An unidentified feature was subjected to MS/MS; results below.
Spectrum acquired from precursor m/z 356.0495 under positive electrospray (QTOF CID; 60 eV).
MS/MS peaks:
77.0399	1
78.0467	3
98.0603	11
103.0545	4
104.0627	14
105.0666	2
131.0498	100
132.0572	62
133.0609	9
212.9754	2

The [M+H]+ assignment implies a neutral mass of 356.0495 - 1.0073 = 355.0422 Da.
Elemental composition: C15H18BrNO4, +0.9 ppm, RDBE 7.
My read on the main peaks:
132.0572 C9H8O+, loss of C6H11BrNO3
131.0498 C9H7O+, loss of C6H12BrNO3
104.0627 C8H8+, loss of C7H11BrNO4
103.0545 C8H7+, loss of C7H12BrNO4
98.0603 C5H8NO+, loss of C10H11BrO3
Everything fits O=C(NC1CCOc2c(Br)cccc21)C1(O)CCOCC1, a C15H18BrNO4 molecule.
